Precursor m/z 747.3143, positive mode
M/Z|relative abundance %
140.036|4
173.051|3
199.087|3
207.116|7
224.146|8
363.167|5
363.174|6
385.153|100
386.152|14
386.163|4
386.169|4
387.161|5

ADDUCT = [2M+Na]+
FORMULA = C22H22N2O3
FRAGMENTS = 385.153 C22H22N2NaO3+; 207.116 C16H15+; 140.036 C6H6NO3+
SMILES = O=C1CC(CC(=O)N2CCc3ccccc3C2Cc2ccccc2)C(=O)N1
INSTRUMENT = Bruker timsTOF Pro 2
COLLISION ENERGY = 60 eV
CCS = 260.0
